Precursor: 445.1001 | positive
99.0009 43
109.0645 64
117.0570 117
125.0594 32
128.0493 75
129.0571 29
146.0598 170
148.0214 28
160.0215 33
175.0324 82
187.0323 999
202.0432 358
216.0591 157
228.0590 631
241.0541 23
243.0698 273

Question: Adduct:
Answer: [M+H]+
Question: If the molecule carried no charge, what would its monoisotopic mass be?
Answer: 444.0926
Question: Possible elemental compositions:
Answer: C20H20N4O4S2 (+0.5 ppm), C28H13F5 (-2.1 ppm), C20H14F6N2O3 (+4.4 ppm); 178 CHNOPSFCl formulas within 5 ppm
Question: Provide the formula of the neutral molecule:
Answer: C20H20N4O4S2
Question: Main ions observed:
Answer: 243.0698 C12H11N4S+, 228.0590 C12H10N3S+, 216.0591 C11H10N3S+, 202.0432 C10H8N3S+, 109.0645 C7H9O+
Question: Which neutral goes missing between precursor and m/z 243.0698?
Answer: C8H10O4S
Question: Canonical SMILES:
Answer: COc1ccc(OC)c(S(=O)(=O)NCc2c(-c3ccccc3)nc3sc(C)nn23)c1
Question: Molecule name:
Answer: 2,5-DIMETHOXY-N-({2-METHYL-6-PHENYLIMIDAZO[2,1-B][1,3,4]THIADIAZOL-5-YL}METHYL)BENZENE-1-SULFONAMIDE
Question: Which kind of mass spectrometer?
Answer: Orbitrap ID-X
Question: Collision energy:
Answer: NCE 60
